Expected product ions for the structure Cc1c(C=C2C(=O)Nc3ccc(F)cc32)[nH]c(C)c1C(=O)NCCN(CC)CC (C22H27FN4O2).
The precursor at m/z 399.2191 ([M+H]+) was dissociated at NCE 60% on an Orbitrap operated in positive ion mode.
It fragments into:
M/Z;Height;annotation
283.0873;100;C16H12FN2O2+
238.0657;37;C15H9FNO+
255.0922;35;
214.0659;13;
210.0710;10;C14H9FN+
189.0455;9;
227.0976;9;C14H12FN2+
282.1035;9;C16H13FN3O+
100.1116;8;C6H14N+
254.1084;7;C15H13FN3+
237.0818;7;C15H10FN2+
240.0690;7;C14H9FN2O+
326.1296;5;C18H17FN3O2+
228.0815;4;
200.0866;4;
186.0711;4;
239.0857;3;
